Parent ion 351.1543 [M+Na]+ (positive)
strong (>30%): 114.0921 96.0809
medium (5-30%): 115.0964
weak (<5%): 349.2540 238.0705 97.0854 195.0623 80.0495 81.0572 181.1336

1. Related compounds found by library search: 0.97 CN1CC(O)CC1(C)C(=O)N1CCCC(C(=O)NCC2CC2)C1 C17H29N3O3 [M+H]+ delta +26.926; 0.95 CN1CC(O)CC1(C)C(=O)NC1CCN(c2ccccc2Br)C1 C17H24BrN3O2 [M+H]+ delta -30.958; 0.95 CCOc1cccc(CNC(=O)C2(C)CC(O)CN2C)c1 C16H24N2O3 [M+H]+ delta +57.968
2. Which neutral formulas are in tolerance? C16H20N6O2 (+0.9 ppm), C10H26Cl2N8 (-2.0 ppm), C14H30FO3PS (+4.1 ppm), C15H24N2O6 (+5.0 ppm), C24H21F (+7.2 ppm); 41 CHNOPSFCl formulas within 10 ppm
3. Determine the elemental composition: C16H20N6O2
4. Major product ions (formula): 114.0921 C6H12NO+, 96.0809 C6H10N+
5. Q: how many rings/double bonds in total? 10
6. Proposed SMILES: C1(O)CN(C)C(C)(c2nc(-c3cnn4c(C)cc(C)nc34)no2)C1
7. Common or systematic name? 5-(3-{5,7-dimethylpyrazolo[1,5-a]pyrimidin-3-yl}-1,2,4-oxadiazol-5-yl)-1,5-dimethylpyrrolidin-3-ol
8. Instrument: Bruker timsTOF Pro 2
9. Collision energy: 40 eV
10. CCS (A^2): 252.1
